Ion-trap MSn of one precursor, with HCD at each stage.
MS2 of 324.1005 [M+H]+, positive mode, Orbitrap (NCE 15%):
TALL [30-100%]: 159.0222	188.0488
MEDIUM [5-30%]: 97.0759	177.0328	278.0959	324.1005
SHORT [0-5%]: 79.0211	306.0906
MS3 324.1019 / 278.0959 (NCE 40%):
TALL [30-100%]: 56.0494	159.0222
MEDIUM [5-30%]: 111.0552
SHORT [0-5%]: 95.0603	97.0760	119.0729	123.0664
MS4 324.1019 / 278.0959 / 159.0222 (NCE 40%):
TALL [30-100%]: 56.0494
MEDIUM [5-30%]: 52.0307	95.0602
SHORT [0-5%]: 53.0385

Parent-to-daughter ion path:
C14H18N3O4S+, minus CH2O2 gives C13H16N3O2S+, minus C8H9N gives C5H7N2O2S+
{"formula": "C14H17N3O4S", "smiles": "Cc1c(S(=O)(=O)NCC(C(=O)O)c2ccccc2)cnn1C"}
